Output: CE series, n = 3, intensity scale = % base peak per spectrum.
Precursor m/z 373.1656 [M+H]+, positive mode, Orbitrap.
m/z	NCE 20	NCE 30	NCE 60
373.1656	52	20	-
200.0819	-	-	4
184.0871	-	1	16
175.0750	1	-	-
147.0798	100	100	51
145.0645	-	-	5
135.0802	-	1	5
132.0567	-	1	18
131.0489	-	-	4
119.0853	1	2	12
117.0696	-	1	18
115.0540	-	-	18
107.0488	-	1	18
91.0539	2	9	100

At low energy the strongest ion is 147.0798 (C10H11O+), but at high energy 91.0539 (C7H7+) outgrows it.
{"formula": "C22H20N4O2", "smiles": "COc1ccc(C2(c3nc(-c4cccc(-c5ccnn5C)c4)no3)CC2)cc1", "name": "5-[1-(4-methoxyphenyl)cyclopropyl]-3-[3-(1-methyl-1H-pyrazol-5-yl)phenyl]-1,2,4-oxadiazole"}
